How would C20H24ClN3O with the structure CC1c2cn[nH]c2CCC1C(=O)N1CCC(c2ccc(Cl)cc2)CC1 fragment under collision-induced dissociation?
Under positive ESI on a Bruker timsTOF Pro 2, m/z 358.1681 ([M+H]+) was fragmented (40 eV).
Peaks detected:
125.0162 | 18% / 135.0925 | 100% / 163.0876 | 62% / 179.0633 | 25% / 196.0895 | 58% / 222.0690 | 16% / 250.1000 | 20% / 358.1690 | 20%
Ion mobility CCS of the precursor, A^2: 197.9
